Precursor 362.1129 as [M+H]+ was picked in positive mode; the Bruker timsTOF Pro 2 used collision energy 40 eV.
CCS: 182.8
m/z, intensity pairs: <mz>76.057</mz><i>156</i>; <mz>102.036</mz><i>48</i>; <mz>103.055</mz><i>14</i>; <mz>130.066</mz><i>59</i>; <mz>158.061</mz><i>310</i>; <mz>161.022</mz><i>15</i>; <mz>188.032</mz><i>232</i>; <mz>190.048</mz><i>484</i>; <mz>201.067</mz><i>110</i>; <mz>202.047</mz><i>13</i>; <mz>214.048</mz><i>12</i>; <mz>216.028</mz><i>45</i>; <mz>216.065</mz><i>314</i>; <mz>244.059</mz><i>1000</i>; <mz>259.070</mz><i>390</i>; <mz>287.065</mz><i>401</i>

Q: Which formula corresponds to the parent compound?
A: C15H15F4N3O3
Q: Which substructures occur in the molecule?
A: lactam; urea; benzene ring; trifluoromethyl
Q: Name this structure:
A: 3-fluoro-N-{2-oxo-1-[3-(trifluoromethoxy)phenyl]pyrrolidin-3-yl}azetidine-1-carboxamide
Q: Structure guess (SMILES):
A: O=C(NC1CCN(c2cccc(OC(F)(F)F)c2)C1=O)N1CC(F)C1
